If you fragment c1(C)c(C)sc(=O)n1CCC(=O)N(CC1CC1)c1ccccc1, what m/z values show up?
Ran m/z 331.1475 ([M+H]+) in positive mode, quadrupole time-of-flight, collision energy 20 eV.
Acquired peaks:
> [184.0433, 999] C8H10NO2S+
> [202.1231, 88] C13H16NO+
> [142.0325, 63] C6H8NOS+
> [186.0398, 51]
> [130.0325, 47] C5H8NOS+
> [331.1478, 25] C18H23N2O2S+
CCS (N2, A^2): 179.6
